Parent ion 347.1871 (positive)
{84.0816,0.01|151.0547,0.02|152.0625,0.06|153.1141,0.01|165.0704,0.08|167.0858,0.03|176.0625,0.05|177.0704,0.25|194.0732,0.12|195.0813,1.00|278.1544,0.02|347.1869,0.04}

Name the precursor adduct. [M+H]+
Which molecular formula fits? C21H22N4O
Parent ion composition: C21H23N4O+
Fragmentation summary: 195.0813 C14H11O+; 177.0704 C14H9+; 176.0625 C14H8+; 167.0858 C13H11+; 165.0704 C13H9+
Output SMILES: O=C(c1ccccc1Cc1ccccc1)N1CCC(n2ccnn2)CC1
Instrument: Bruker timsTOF Pro 2
CE: stepped 20/40/60 eV
Collision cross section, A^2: 179.5
